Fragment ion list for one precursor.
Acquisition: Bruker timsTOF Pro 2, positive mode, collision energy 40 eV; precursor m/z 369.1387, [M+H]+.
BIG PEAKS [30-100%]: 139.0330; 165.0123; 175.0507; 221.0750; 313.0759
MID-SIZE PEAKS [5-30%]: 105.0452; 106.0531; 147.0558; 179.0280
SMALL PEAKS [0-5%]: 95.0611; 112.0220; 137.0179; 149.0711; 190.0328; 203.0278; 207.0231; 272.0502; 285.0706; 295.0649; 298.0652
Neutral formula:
C19H20N4O2S
Predicted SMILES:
Cc1nc2cc(NC(=O)c3cc4c(C)nn(CC(C)C)c4s3)ccc2o1
